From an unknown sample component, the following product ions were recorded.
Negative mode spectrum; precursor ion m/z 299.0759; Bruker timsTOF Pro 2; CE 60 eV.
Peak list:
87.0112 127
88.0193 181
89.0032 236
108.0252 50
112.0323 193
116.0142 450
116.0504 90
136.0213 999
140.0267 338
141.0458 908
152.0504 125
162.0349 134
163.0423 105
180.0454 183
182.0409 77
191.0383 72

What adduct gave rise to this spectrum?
[M-H]-
Neutral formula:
C15H10F2N4O
Best-matching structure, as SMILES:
O=C(Nc1ccc(F)cc1F)c1cccc(-n2ccnn2)c1
